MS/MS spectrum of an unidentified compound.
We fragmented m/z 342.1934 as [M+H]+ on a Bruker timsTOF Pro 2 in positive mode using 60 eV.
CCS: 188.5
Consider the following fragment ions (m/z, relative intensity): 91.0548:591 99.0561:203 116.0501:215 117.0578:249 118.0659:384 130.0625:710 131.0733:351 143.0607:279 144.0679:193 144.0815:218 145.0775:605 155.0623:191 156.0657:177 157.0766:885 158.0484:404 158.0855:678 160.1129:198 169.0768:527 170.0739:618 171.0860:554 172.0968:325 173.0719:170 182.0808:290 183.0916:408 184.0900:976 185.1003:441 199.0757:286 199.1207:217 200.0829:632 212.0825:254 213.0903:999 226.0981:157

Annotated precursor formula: C18H24N5O2+
Annotated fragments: 200.0829 C11H10N3O+; 170.0739 C10H8N3+; 158.0855 C10H10N2+; 157.0766 C10H9N2+; 130.0625 C4H8N3O2+
What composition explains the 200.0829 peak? C11H10N3O+
Determine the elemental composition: C18H23N5O2
Functional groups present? lactam; urea; benzene ring; piperazine; pyrazole
Give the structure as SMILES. CCCc1c(NC(=O)N2CCNC(=O)C2)cnn1-c1ccc(C)cc1
Compound: N-[1-(4-methylphenyl)-5-propyl-1H-pyrazol-4-yl]-3-oxopiperazine-1-carboxamide
